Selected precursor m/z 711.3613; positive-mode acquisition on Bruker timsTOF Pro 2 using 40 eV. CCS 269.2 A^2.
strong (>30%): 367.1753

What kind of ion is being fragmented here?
[2M+Na]+
Give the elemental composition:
C18H24N4O3
Precursor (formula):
C36H48N8NaO6+
